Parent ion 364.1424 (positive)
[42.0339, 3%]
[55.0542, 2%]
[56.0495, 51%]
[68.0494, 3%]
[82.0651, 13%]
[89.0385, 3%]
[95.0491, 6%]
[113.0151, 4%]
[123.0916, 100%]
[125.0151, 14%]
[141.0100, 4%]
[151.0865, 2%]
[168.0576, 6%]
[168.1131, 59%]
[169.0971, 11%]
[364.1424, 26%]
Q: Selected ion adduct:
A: [M+H]+
Q: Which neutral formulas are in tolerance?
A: C18H22ClN3O3 (+0.4 ppm), C14H23F2N5S2 (-3.2 ppm), C16H26FNO3S2 (+3.6 ppm); 39 CHNOPSFCl formulas within 5 ppm
Q: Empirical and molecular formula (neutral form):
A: C18H22ClN3O3
Q: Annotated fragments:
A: 168.1131 C8H14N3O+; 168.0576 C9H11ClN+; 141.0100 C7H6ClO+; 125.0151 C7H6Cl+; 123.0916 C7H11N2+; 113.0151 C6H6Cl+; 56.0495 C3H6N+; 42.0339 C2H4N+
Q: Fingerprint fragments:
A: 125.0151 = chlorobenzyl
Q: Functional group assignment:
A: carboxylic acid; amide; benzene ring; pyrazole; aryl chloride
Q: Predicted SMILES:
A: c1cc(Cl)ccc1C(CC)(NC(=O)Cc1c(C)nn(C)c1C)C(=O)O
Q: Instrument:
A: Orbitrap ID-X, MSn scans merged into one pseudo-MS2
Q: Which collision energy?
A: merged NCE 20/40/45/60
